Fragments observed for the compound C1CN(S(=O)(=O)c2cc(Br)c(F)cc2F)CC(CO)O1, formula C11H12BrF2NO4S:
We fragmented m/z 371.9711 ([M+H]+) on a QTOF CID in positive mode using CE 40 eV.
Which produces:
strong (>30%): 114.0552 190.9330 206.9243 218.9374
